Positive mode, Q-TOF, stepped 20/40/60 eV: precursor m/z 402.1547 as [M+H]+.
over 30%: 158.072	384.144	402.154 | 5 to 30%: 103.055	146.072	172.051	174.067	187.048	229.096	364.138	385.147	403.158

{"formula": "C20H18F3N5O", "groups": "amide; aniline nitrogen; benzene ring; pyrrolidine; trifluoromethyl", "smiles": "O=C(Nc1cc(C(F)(F)F)ccc1N1CCCC1)c1ncn(-c2ccccc2)n1"}
